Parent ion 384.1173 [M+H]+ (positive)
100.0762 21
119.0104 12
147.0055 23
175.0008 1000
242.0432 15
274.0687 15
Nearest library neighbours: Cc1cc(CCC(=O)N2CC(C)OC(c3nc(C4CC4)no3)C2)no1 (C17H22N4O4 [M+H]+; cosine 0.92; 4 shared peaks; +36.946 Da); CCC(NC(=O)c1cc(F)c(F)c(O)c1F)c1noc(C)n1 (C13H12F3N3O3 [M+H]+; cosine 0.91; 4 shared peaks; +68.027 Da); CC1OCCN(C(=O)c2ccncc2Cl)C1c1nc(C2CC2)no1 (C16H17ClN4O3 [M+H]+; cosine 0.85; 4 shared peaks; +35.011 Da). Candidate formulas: C17H16F3N3O4 (+1.9 ppm), C17H19ClF5NO (+6.5 ppm), C15H24F2NO4PS (-8.2 ppm); 135 CHNOPSFCl formulas within 10 ppm. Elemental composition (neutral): C17H16F3N3O4. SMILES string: COC1CC(c2nc(C3CC3)no2)N(C(=O)c2cc(F)c(F)c(O)c2F)C1. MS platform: Bruker timsTOF Pro 2. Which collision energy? 40 eV. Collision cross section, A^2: 184.8.
